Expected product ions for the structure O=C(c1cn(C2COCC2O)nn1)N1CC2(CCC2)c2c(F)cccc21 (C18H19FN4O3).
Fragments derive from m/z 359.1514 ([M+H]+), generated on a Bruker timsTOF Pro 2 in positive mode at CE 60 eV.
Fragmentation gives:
198.0717 [24], 189.0851 [28], 188.0875 [64] "C12H11FN+", 187.0701 [44], 186.0712 [65] "C12H9FN+"
185.0642 [87], 174.0725 [28] "C11H9FN+", 174.0592 [52], 173.0584 [29], 172.0563 [41] "C11H7FN+"
171.0491 [27], 162.0717 [78] "C10H9FN+", 161.0642 [40] "C10H8FN+", 160.0568 [53] "C10H7FN+", 148.0563 [100] "C9H7FN+"
135.0489 [28]
